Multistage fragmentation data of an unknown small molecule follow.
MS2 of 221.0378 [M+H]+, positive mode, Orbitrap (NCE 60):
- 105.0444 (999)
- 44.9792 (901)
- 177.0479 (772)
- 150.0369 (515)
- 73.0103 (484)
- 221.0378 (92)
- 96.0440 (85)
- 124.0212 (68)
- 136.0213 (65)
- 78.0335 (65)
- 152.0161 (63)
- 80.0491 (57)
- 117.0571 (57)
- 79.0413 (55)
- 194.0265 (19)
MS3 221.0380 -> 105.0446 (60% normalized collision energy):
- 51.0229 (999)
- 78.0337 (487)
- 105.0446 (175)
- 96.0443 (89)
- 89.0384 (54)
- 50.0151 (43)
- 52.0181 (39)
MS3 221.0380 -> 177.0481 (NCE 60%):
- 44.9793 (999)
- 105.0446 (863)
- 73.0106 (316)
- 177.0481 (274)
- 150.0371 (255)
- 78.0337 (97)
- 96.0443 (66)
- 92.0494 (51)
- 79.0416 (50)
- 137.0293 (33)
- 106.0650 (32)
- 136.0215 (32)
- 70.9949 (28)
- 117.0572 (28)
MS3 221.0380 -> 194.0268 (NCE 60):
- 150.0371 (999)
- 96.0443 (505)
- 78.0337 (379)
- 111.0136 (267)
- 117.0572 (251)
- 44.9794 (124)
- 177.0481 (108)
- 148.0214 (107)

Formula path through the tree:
C10H9N2O2S+ -(CO2)-> C9H9N2S+
C10H9N2O2S+ -(CHN)-> C9H8NO2S+
- Which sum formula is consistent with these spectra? C10H8N2O2S
- Give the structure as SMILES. Cc1nc(-c2cccnc2)sc1C(=O)O
